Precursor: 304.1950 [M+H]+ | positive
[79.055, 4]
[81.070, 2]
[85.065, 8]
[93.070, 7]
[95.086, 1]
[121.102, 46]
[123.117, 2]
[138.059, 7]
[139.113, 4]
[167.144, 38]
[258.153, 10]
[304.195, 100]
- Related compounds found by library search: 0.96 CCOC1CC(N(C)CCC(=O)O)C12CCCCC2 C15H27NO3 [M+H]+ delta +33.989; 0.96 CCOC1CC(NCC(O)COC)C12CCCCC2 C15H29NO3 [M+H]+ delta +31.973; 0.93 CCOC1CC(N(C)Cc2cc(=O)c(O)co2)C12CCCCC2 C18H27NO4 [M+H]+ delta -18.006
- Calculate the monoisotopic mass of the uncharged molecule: 303.1868
- What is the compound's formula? C15H29NO3S
- Assign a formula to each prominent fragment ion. 258.153 C13H24NO2S+; 167.144 C11H19O+; 139.113 C9H15O+; 138.059 C4H12NO2S+; 121.102 C9H13+; 93.070 C7H9+; 85.065 C5H9O+; 79.055 C6H7+
- What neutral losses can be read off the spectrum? C2H6O (ethanol) to 258.153
- Detected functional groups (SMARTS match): sulfone; tertiary amine
- Molecular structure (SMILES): CCOC1CC(N(C)CCS(C)(=O)=O)C12CCCCC2
- Instrument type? Bruker timsTOF Pro 2
- Which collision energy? 20 eV
- Collision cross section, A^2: 170.3
